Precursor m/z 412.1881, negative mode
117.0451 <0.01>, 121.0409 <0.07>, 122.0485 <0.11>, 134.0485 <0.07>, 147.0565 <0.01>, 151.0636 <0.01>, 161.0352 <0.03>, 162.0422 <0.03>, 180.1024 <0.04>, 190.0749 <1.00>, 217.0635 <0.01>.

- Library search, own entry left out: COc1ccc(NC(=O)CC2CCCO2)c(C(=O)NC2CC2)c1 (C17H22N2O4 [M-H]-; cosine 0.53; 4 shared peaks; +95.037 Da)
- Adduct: [M-H]-
- Possible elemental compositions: C14H29ClFN7O4 (0.0 ppm), C22H27N3O5 (+0.7 ppm), C20H32NO6P (-3.3 ppm), C22H28ClN5O (-6.9 ppm); 95 CHNOPSFCl formulas within 10 ppm
- Formula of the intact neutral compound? C22H27N3O5
- Deduced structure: CCCc1c(C(=O)Nc2ccc(OC)c(N3CCCC3=O)c2)[nH]c(C)c1C(=O)OC
- Which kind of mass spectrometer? Bruker timsTOF Pro 2
- CE: 60 eV
- CCS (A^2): 213.9
